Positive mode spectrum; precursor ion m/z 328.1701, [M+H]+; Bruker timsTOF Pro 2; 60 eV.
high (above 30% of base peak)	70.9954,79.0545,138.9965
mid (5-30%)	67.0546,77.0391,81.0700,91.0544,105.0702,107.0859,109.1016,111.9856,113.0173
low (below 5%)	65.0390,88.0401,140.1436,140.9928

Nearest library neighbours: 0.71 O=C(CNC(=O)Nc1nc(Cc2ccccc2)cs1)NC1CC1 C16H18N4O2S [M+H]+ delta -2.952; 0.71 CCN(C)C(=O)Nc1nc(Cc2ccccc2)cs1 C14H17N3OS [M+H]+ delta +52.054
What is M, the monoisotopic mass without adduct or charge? 327.1617
Proposed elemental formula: C15H25N3O3S
Formula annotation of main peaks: 138.9965 C5H3N2OS+, 113.0173 C4H5N2S+, 107.0859 C8H11+, 79.0545 C6H7+, 67.0546 C5H7+
Report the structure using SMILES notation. COCc1csc(NC(=O)N(C)CC2(O)CCCCCC2)n1
